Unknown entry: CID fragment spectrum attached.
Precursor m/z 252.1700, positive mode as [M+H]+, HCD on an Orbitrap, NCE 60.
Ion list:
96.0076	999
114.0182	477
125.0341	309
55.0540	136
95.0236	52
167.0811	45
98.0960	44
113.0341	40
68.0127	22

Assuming [M+H]+, what neutral mass results? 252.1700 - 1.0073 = 251.1627 Da.
Note: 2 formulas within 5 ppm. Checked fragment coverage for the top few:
C8H22ClN7 +0.8 ppm, 11%
C13H21N3O2 -2.6 ppm, 78%
Checked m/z 96.0076 again - fits C4H2NO2+ under C13H21N3O2, nothing fits under C8H22ClN7.
Formula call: C13H21N3O2 | -2.6 ppm | RDBE 5
Fragment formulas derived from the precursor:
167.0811 C8H11N2O2+, loss of piperidine (C5H11N)
125.0341 C5H5N2O2+, loss of C8H17N
96.0076 C4H2NO2+, loss of C9H20N2
95.0236 C4H3N2O+, loss of C9H19NO
55.0540 C4H7+, loss of C9H15N3O2
Observed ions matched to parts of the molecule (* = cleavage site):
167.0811 *CC(C)CNC(=O)c1cocn1
125.0341 *CNC(=O)c1cocn1
96.0076 *C(=O)c1cocn1
This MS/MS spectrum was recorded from CC(CNC(=O)c1cocn1)CN1CCCCC1, which has the formula C13H21N3O2.
